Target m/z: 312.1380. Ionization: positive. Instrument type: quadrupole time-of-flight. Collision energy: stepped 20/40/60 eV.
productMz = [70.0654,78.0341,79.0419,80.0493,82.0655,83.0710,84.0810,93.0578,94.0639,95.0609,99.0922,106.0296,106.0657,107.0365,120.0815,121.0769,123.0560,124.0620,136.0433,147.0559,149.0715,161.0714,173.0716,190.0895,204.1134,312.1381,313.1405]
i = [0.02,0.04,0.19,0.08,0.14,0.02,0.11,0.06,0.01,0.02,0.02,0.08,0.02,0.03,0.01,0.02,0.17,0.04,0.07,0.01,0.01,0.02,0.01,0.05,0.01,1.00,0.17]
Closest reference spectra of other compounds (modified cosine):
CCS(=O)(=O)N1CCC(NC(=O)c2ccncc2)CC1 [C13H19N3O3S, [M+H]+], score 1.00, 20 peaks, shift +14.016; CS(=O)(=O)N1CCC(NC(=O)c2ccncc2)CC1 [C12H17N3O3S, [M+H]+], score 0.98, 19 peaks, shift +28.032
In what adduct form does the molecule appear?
[M+H]+
MolecularFormula:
C14H21N3O3S
Give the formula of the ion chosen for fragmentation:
C14H22N3O3S+
Formula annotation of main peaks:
136.0433 C4H10NO2S+; 123.0560 C6H7N2O+; 106.0296 C6H4NO+; 93.0578 C6H7N+; 84.0810 C5H10N+; 82.0655 C5H8N+; 80.0493 C5H6N+; 79.0419 C5H5N+
Any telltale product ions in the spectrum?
84.0810 = tetrahydropyridinium (piperidine type)
What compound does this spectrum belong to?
N-[1-(propane-1-sulfonyl)piperidin-4-yl]pyridine-4-carboxamide
Best-matching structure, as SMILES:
CCCS(=O)(=O)N1CCC(NC(=O)c2ccncc2)CC1
